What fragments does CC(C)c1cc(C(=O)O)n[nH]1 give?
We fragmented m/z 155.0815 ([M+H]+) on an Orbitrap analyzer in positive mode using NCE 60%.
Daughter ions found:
41.0259: 16,
41.0385: 17,
53.0021: 19,
53.0384: 22,
55.0541: 29,
67.0289: 29,
67.0414: 65,
69.0446: 15,
94.0524: 100,
109.0760: 19,
122.0474: 15,
137.0710: 21,
140.0580: 67,
155.0815: 78
